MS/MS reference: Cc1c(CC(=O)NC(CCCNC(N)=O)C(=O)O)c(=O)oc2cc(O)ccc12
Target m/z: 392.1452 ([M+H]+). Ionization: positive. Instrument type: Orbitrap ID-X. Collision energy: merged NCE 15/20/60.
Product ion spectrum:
Ion m/z	Rel. Int.
70.0649	6
161.0598	5
189.0546	100
216.0654	2
217.0493	72
375.1186	17
392.1455	3
